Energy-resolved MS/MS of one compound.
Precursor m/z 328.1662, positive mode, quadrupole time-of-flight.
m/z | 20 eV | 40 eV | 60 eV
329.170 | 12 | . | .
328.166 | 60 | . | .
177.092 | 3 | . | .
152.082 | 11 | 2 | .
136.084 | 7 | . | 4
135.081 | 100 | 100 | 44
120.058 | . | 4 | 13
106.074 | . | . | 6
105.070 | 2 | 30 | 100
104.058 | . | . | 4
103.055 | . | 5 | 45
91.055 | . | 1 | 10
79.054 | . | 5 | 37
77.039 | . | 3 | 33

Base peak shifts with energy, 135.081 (C9H11O+) first, then 105.070 (C8H9+) at the top of the ramp.
Precursor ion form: [M+H]+
What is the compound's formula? C18H21N3O3
Molecular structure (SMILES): CCCc1nc(-c2noc(CC(C)c3ccccc3OC)n2)co1
